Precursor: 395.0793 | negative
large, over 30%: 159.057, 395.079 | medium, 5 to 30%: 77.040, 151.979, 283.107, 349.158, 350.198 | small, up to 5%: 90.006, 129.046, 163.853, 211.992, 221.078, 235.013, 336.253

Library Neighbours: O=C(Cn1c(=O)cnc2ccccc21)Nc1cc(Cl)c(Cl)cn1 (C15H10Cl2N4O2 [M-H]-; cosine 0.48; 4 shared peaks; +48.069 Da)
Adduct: [M-H]-
Neutral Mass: 396.0868
Formula: C17H15F3N4O2S
Fragments: 151.979 C4HF3NS-; 129.046 C8H5N2-
Groups: amide, benzene ring, thiazole, trifluoromethyl
Smiles: CCC(NC(=O)Cn1c(=O)cnc2ccccc21)c1nc(C(F)(F)F)cs1
Instrument: Bruker timsTOF Pro 2
Collision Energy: stepped 20/40/60 eV
Ccs: 196.4
